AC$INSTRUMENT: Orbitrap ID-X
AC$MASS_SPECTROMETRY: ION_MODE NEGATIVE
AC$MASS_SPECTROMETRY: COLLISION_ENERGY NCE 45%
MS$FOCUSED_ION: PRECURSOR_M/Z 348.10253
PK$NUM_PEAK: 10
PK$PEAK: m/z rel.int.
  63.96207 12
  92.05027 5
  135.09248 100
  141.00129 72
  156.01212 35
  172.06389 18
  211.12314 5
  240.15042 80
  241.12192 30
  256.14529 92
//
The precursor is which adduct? [M-H]-. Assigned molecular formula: C16H19N3O4S. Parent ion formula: C16H18N3O4S-. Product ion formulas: 156.01212 C6H6NO2S-, 141.00129 C6H5O2S-, 135.09248 C8H11N2-, 92.05027 C6H6N-, 63.96207 O2S-. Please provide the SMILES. Cc1[nH]c(C2CCN(S(=O)(=O)c3ccccc3)CC2)nc1C(=O)O.
